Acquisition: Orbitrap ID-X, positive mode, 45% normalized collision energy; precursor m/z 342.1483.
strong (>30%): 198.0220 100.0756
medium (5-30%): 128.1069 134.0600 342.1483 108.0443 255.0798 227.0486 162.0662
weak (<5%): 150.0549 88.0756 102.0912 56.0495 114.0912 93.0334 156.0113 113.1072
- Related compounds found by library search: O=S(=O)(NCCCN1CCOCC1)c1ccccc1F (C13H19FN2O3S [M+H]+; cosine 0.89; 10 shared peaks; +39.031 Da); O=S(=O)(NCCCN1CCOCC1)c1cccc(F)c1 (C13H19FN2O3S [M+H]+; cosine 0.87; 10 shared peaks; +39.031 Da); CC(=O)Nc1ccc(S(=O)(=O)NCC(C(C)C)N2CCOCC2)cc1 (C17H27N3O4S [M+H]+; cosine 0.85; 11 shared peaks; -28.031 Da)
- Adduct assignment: [M+H]+
- What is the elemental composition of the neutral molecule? C15H23N3O4S
- Peak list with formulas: 255.0798 C11H15N2O3S+, 198.0220 C8H8NO3S+, 134.0600 C8H8NO+, 128.1069 C7H14NO+, 100.0756 C5H10NO+
- Loss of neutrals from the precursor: C4H9NO (morpholine) to 255.0798
- Structure, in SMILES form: CC(=O)Nc1ccc(S(=O)(=O)NCCCN2CCOCC2)cc1
